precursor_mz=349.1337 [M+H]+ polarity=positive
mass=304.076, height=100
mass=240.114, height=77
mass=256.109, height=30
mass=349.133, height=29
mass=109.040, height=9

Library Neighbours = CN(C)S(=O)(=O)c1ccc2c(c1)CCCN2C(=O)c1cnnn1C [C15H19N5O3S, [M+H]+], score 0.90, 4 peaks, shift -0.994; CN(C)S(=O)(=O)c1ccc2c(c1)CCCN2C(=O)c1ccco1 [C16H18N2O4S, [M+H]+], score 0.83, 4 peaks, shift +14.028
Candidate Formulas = C9H26ClN6O2PS (0.0 ppm), C16H20N4O3S (+2.3 ppm), C22H21O2P (-4.3 ppm), C15H25Cl2F3O (+8.5 ppm); 86 CHNOPSFCl formulas within 10 ppm
Formula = C16H20N4O3S
Fragments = 304.076 C14H14N3O3S+, 240.114 C14H14N3O+, 109.040 C5H5N2O+
Neutral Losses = C2H7N (dimethylamine or ethylamine) to 304.076
Smiles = CN(C)S(=O)(=O)c1ccc2c(c1)CCCN2C(=O)c1ccnn1C
Instrument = Bruker timsTOF Pro 2
Collision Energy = 20 eV
Ccs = 187.2
